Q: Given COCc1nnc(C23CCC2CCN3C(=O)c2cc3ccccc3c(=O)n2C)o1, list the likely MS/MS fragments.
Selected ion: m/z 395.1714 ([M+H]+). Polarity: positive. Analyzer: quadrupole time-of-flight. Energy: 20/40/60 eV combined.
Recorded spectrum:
Minor (below 5%) | 293.126
Moderate (5-30%) | 89.038 / 103.054 / 131.050 / 292.120
Major (above 30% of base peak) | 158.061 / 186.056 / 395.172
CCS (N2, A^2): 182.2
